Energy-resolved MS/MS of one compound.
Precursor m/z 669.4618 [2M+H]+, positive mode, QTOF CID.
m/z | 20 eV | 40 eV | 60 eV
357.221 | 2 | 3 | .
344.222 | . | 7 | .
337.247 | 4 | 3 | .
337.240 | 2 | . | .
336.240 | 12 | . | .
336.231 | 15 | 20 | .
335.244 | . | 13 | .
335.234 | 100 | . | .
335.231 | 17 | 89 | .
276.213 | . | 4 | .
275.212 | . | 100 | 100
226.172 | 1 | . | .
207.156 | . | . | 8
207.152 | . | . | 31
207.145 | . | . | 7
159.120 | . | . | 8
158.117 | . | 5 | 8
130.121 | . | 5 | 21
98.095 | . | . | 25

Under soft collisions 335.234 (C19H31N2O3+) leads; under hard collisions 275.212 (C17H27N2O+) leads.
fragments	335.234 C19H31N2O3+; 275.212 C17H27N2O+; 130.121 C7H16NO+; 98.095 C6H12N+
formula	C19H30N2O3
smiles	COC(=O)C(NCC(=O)Nc1c(C)cccc1C(C)C)C(C)(C)C
